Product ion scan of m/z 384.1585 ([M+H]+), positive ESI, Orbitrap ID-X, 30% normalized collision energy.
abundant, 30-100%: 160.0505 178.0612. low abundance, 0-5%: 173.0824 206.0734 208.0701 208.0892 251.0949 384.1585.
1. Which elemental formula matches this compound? C20H22ClN5O
2. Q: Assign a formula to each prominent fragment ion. 160.0505 C8H6N3O+
3. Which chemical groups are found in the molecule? amide, aniline nitrogen, benzene ring, pyrrolidine, pyrazole, pyrimidine, aryl chloride
4. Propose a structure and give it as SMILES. Cc1ccc(Cl)cc1N1CCC(CNC(=O)c2c(C)nn3cccnc23)C1
5. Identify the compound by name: N-{[1-(5-chloro-2-methylphenyl)pyrrolidin-3-yl]methyl}-2-methylpyrazolo[1,5-a]pyrimidine-3-carboxamide
